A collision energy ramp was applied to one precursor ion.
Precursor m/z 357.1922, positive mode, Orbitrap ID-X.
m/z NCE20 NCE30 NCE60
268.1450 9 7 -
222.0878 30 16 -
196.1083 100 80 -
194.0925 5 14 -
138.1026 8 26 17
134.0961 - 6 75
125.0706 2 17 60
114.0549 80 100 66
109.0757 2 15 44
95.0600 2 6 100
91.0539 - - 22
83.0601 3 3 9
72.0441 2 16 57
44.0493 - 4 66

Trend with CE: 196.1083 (C9H14N3O2+) dominant early, 95.0600 (C5H7N2+) dominant late.
1. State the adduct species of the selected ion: [M+H]+
2. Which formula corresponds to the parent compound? C19H24N4O3
3. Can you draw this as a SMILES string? CCc1cc(NC(=O)C2OCC(=O)N(C)C2c2cnn(C)c2)ccc1C
